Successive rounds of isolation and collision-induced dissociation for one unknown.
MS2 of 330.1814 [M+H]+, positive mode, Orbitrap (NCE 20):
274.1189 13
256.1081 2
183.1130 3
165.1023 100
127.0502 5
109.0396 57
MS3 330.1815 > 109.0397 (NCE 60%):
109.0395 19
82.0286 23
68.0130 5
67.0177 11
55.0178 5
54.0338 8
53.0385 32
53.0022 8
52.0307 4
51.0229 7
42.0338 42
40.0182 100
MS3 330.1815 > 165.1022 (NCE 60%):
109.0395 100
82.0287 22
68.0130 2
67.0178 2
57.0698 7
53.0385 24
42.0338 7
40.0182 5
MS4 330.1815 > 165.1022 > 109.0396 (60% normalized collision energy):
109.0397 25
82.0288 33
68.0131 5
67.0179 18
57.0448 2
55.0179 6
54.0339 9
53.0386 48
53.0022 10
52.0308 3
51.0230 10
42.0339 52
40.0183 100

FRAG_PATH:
C18H24N3O3+ -(C13H19NO2)-> C5H5N2O+
C18H24N3O3+ -(C9H11NO2)-> C9H13N2O+ -(C4H8)-> C5H5N2O+
What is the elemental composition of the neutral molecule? C18H23N3O3
2D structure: Cc1c(C(=O)NCC(C(=O)O)c2ccccc2)cnn1C(C)(C)C
Which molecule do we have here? 3-[(1-tert-butyl-5-methyl-1H-pyrazol-4-yl)formamido]-2-phenylpropanoic acid
